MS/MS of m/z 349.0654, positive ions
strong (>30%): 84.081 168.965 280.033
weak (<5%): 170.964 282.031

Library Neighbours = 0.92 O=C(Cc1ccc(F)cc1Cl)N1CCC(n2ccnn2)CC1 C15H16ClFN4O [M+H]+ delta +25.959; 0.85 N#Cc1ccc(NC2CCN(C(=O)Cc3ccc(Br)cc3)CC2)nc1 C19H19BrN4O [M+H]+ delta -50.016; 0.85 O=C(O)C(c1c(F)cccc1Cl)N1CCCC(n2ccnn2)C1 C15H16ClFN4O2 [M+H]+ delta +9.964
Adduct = [M+H]+
Formula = C15H17BrN4O
Fragments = 280.033 C13H15BrNO+, 168.965 C7H6Br+, 84.081 C5H10N+
Rdbe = 9
Smiles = O=C(Cc1ccccc1Br)N1CCCC1Cn1ccnn1
Instrument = Bruker timsTOF Pro 2
Collision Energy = 40 eV
Ccs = 240.8
